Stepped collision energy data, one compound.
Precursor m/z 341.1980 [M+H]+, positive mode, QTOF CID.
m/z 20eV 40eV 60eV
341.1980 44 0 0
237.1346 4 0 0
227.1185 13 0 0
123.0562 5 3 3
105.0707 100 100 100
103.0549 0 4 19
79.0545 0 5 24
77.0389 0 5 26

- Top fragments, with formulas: 227.1185 C14H15N2O+; 105.0707 C8H9+; 103.0549 C8H7+; 79.0545 C6H7+; 77.0389 C6H5+
- Which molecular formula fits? C19H24N4O2
- Structure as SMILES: c1(C(=O)N2CCNC(=O)CC2)c(C)nn(Cc2ccc(C)cc2)c1C
- Can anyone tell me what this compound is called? 1-{3,5-dimethyl-1-[(4-methylphenyl)methyl]-1H-pyrazole-4-carbonyl}-1,4-diazepan-5-one
